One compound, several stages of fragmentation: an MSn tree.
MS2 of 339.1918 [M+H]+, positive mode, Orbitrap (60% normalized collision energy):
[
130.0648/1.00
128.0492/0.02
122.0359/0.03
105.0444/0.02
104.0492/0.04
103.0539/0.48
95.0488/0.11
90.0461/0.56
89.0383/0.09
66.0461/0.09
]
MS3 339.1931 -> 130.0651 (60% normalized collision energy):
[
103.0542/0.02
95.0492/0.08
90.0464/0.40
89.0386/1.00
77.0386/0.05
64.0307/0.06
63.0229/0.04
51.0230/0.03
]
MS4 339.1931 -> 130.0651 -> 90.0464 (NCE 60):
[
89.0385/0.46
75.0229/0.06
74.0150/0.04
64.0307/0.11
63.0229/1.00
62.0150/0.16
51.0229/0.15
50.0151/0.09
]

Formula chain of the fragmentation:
C18H23N6O+ -(C9H15N5O)-> C9H8N+ -(C2H2N)-> C7H6+
Which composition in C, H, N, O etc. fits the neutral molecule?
C18H22N6O
Putative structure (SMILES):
OC1CC(Cn2cccn2)CC1NCc1ccc(-n2ccnn2)cc1
